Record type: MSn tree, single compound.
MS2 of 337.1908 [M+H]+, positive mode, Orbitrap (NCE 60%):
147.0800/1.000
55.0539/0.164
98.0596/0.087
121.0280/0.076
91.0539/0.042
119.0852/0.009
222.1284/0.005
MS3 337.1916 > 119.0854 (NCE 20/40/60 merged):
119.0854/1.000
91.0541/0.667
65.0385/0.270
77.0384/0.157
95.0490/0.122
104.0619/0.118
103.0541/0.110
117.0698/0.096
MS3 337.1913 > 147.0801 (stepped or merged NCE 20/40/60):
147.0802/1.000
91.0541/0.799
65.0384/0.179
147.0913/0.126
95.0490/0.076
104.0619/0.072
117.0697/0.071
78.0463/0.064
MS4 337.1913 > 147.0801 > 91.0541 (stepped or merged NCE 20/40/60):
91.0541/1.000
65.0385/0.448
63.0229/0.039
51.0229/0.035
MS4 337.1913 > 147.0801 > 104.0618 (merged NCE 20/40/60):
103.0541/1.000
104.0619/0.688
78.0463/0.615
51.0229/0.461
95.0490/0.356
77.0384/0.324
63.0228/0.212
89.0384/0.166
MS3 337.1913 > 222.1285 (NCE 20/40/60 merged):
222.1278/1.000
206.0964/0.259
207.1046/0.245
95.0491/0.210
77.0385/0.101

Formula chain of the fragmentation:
C21H25N2O2+ -(C12H14N2O2)-> C9H11+
C21H25N2O2+ -(C11H14N2O)-> C10H11O+ -(C3H4O)-> C7H7+
C21H25N2O2+ -(C11H14N2O)-> C10H11O+ -(C2H3O)-> C8H8+
C21H25N2O2+ -(C5H9NO2)-> C16H16N+
Formula	C21H24N2O2
Smiles	CC(C)c1ccc(C(=O)Nc2ccc(C(=O)N3CCCC3)cc2)cc1
